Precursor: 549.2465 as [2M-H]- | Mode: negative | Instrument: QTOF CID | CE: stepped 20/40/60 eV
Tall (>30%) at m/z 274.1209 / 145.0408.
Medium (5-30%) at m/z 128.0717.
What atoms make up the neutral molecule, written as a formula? C14H17N3O3. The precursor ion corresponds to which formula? C28H33N6O6-. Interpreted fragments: 274.1209 C14H16N3O3-; 145.0408 C8H5N2O-; 128.0717 C6H10NO2-. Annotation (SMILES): O=C(NCc1ccc2[nH]c(=O)[nH]c2c1)C1CCCOC1.
